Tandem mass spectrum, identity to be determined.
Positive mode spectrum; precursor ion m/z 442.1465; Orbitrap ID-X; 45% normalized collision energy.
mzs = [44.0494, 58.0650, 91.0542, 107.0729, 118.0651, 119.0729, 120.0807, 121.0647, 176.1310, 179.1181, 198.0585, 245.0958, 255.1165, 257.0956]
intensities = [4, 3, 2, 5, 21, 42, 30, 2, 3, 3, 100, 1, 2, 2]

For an [M+H]+ ion, the uncharged species has mass 442.1465 - 1.0073 = 441.1392 Da.
Of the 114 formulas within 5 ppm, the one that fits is C19H27N3O5S2 (0.0 ppm, RDBE 8).
Product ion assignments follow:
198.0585 C9H12NO2S+, loss of C10H16N2O3S
120.0807 C8H10N+, loss of C11H18N2O5S2
119.0729 C8H9N+, loss of C11H19N2O5S2
118.0651 C8H8N+, loss of C11H20N2O5S2
107.0729 C7H9N+, loss of C12H19N2O5S2
58.0650 C3H8N+, loss of C16H20N2O5S2
44.0494 C2H6N+, loss of C17H22N2O5S2
Putative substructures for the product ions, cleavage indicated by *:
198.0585 *CCc1ccc(NS(C)(=O)=O)cc1
120.0807 *CCc1ccc(N*)cc1
119.0729 *CCc1ccc(N*)cc1
118.0651 *CCc1ccc(N*)cc1
Top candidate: Dofetilide, C19H27N3O5S2, SMILES CN(CCOc1ccc(NS(C)(=O)=O)cc1)CCc1ccc(NS(C)(=O)=O)cc1
